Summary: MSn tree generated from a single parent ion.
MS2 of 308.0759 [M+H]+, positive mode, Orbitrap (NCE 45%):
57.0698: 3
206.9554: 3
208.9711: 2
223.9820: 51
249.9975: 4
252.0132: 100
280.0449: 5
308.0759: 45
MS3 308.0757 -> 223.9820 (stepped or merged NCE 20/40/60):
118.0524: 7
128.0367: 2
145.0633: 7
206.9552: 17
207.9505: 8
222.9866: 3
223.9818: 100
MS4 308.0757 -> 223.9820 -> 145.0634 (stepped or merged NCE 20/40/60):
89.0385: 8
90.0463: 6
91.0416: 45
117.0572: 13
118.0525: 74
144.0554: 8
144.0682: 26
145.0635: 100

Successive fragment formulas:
C14H19BrN3+ -(C6H12)-> C8H7BrN3+
1. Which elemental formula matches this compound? C14H18BrN3
2. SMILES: CCCCN(CC)c1ncnc2ccc(Br)cc12
